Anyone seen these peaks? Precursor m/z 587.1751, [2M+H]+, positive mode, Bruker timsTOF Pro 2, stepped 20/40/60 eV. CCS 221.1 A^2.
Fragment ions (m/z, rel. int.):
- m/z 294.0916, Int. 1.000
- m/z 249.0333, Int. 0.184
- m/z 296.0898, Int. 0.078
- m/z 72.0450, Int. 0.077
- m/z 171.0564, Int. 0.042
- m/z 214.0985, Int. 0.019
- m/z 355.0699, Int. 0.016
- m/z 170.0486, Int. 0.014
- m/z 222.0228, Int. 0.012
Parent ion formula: C26H31N6O6S2+. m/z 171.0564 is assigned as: C10H7N2O+. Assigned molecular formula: C13H15N3O3S. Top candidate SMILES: S(C)(=O)(=O)c1ccccc1-n1cc(C(=O)N(C)C)cn1.
